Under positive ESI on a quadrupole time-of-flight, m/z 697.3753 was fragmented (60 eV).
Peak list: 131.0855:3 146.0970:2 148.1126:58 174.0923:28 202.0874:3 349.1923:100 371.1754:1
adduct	[2M+H]+
neutral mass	348.1838
formula	C22H24N2O2
rdbe	12
smiles	O=C(Cc1ccc(N2CCCC2=O)cc1)N1CCC(c2ccccc2)C1
